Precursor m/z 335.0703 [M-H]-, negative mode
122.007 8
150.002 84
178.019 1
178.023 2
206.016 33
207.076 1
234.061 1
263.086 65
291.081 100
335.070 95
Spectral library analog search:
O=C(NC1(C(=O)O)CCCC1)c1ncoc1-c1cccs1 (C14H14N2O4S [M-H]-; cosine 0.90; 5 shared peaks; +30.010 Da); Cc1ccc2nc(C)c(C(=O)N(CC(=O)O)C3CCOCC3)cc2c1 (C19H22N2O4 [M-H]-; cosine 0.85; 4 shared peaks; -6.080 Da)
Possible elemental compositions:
C10H14ClF5N4O (-0.2 ppm), C18H13ClN4O (-0.6 ppm), C15H16N2O5S (-1.2 ppm), C19H16N2S2 (+6.2 ppm); 102 CHNOPSFCl formulas within 10 ppm
Formula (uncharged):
C15H16N2O5S
In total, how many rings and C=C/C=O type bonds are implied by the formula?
9
Please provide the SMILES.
O=C(O)CN(C(=O)c1ncoc1-c1cccs1)C1CCOCC1
Which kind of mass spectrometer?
Bruker timsTOF Pro 2
Collision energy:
20 eV
CCS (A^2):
188.2
